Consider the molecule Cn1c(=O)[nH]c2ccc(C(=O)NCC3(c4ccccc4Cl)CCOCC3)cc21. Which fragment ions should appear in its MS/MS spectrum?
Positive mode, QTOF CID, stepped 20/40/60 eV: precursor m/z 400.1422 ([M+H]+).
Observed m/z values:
400.1431:14 175.0510:100 147.0556:31 119.0612:9 92.0505:2
